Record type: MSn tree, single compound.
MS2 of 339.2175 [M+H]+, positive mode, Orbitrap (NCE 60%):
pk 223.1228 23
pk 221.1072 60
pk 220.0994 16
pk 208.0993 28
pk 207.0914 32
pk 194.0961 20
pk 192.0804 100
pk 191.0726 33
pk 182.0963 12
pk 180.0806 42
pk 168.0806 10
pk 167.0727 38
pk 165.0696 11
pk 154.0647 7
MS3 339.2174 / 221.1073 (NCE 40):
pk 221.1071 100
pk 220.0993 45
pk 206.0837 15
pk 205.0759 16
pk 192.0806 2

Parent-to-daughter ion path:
C20H27N4O+, minus C5H14N2O gives C15H13N2+
Q: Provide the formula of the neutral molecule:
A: C20H26N4O
Q: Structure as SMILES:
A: [nH]1cc2c3c(cccc13)C1=CC(NC(=O)N(CC)CC)CN(C)C1C2
Q: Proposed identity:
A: Lisuride
